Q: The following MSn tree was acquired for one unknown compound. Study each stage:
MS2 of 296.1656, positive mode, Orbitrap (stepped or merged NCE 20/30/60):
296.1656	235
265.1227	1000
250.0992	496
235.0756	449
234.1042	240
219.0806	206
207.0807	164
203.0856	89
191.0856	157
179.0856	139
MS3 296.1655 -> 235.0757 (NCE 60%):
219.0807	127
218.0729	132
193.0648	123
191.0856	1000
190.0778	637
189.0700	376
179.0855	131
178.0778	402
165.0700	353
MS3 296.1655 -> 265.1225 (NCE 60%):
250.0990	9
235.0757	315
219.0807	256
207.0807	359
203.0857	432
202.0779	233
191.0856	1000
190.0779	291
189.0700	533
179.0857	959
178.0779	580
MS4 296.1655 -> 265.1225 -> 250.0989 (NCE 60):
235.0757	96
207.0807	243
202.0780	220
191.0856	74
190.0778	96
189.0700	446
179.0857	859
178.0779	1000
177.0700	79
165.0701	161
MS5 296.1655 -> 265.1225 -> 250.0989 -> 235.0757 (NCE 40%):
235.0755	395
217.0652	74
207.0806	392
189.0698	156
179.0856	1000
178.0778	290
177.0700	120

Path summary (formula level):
C19H22NO2+ -(C3H11N)-> C16H11O2+
C19H22NO2+ -(CH5N)-> C18H17O2+ -(CH3)-> C17H14O2+ -(CH3)-> C16H11O2+
ADDUCT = [M+H]+
FORMULA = C19H21NO2
CLASS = Alkaloids and derivatives > Aporphines
SMILES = COc1cc2c3c(c1OC)-c1ccccc1CC3N(C)CC2
NAME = Nuciferine
REPORTED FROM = Nelumbo nucifera, Colubrina faralaotra, Liriodendron tulipifera and 4 more
